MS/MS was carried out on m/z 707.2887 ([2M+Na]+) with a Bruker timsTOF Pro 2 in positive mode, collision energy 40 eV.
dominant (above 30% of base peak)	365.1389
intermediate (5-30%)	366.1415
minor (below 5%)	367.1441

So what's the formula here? C18H19FN4O2
